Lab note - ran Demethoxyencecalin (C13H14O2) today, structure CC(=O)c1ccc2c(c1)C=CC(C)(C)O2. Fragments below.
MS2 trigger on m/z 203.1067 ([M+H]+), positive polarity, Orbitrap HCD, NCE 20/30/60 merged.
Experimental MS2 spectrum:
Tall (> 30 %): 43.018	161.096	203.106. Short (≤ 5 %): 91.054	107.049.
